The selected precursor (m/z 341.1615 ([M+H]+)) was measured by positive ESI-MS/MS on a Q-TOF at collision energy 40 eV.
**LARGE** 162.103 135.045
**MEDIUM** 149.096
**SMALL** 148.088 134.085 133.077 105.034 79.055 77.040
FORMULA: C18H20N4O3
GROUPS: amide, tertiary amine, benzene ring, pyrimidine
SMILES: N1(CC(=O)NCc2ccc3c(c2)OCO3)CCc2cnc(C)nc2C1
